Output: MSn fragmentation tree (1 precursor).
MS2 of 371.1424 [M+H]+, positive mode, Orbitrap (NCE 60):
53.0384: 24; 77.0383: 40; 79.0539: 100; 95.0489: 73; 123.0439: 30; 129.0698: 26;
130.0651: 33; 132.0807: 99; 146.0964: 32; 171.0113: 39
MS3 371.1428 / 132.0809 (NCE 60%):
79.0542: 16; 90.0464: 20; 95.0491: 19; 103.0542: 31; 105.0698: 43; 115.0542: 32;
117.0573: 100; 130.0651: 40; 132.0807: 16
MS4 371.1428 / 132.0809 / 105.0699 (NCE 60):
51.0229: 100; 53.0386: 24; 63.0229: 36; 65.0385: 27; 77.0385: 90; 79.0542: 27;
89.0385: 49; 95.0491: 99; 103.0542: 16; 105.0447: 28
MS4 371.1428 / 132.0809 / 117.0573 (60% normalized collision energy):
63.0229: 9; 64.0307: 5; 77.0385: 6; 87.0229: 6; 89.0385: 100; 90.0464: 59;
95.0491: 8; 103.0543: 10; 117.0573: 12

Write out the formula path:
C20H23N2O3S+, minus C11H13NO3S gives C9H10N+, minus CHN gives C8H9+
C20H23N2O3S+, minus C11H13NO3S gives C9H10N+, minus CH3 gives C8H7N+
- Proposed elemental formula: C20H22N2O3S
- Molecular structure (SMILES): COc1ccccc1S(=O)(=O)NCC#CCN1CCc2ccccc2C1
